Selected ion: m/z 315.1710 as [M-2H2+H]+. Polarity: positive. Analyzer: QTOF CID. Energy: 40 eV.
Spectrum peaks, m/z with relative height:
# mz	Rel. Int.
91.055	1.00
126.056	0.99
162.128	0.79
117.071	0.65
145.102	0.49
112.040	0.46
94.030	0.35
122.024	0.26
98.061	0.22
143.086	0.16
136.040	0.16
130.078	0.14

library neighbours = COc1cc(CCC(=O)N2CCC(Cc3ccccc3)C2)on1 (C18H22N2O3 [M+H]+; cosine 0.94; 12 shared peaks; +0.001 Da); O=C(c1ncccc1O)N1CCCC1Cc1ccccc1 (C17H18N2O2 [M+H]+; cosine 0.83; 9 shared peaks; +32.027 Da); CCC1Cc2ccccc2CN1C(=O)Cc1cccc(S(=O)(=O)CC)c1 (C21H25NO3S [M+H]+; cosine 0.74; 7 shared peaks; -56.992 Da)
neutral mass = 318.1943
formula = C18H26N2O3
fragments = 162.128 C11H16N+; 126.056 C6H8NO2+; 91.055 C7H7+
groups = alcohol; methoxy; urea; benzene ring; piperidine
smiles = COc1ccc2c(c1)CCCC2CNC(=O)N1CCCC(O)C1
